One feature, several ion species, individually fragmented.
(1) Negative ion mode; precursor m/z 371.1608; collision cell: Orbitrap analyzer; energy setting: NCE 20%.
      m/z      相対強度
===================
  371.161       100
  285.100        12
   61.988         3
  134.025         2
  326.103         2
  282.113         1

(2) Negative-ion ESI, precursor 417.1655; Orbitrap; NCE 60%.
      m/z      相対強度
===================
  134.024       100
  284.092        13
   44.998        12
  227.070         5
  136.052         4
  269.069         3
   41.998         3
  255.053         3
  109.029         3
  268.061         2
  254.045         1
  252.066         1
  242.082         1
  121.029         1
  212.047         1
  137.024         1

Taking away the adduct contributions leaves 372.1681 from 371.1608 as [M-H]-, 372.1673 from 417.1655 as [M+HCOO]-.
Top-ranked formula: C20H24N2O5
What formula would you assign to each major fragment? from the [M+HCOO]- precursor, 284.092 C16H14NO4-, 269.069 C15H11NO4-, 136.052 C8H8O2-, 134.024 C7H4NO2-, 41.998 CNO-
In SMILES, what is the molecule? COc1cc(C(=O)Nc2cccc(OCC(=O)N(C)C)c2)cc(OC)c1C
